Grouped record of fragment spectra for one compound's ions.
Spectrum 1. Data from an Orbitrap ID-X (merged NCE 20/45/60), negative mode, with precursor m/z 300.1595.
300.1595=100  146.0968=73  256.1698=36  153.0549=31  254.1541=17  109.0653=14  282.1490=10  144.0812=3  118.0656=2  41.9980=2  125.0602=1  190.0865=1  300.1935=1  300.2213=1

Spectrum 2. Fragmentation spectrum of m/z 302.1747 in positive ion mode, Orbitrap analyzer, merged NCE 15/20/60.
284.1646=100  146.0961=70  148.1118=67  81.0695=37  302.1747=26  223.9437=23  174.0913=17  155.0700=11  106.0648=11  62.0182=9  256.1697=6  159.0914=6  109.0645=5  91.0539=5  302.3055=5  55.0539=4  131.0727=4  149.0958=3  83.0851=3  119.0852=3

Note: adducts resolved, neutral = 301.1668 from 300.1595 as [M-H]-; 301.1674 from 302.1747 as [M+H]+.
1. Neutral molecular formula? C18H23NO3
2. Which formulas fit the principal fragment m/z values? from the [M-H]- precursor, 256.1698 C17H22NO-; 254.1541 C17H20NO-; 153.0549 C8H9O3-; 146.0968 C10H12N-; 109.0653 C7H9O-
3. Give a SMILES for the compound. c1c(NC(=O)C2CCCCC2C(=O)O)ccc2c1CCCC2
